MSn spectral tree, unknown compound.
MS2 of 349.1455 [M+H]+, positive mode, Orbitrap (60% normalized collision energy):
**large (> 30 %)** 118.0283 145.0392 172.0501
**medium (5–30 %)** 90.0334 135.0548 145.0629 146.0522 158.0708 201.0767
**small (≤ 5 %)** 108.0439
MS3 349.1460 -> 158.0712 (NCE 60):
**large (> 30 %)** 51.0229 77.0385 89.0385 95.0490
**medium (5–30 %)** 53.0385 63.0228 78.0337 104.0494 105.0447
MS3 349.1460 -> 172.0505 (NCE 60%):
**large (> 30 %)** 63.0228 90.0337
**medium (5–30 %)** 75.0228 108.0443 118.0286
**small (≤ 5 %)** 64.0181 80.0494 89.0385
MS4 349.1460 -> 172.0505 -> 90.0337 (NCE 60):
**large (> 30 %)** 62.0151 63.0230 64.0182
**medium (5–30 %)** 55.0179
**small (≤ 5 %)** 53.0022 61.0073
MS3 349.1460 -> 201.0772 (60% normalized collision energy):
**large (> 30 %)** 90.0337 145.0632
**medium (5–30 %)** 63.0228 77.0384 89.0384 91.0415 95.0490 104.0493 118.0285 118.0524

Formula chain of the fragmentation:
C20H18FN4O+ -(C11H12FN)-> C9H6N3O+ -(C3H2N2O)-> C6H4N+
C20H18FN4O+ -(C10H9F)-> C10H9N4O+
Question: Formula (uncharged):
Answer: C20H17FN4O
Question: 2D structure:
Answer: O=C(c1ccc(-n2cncn2)cc1)N1CC=C(c2ccc(F)cc2)CC1
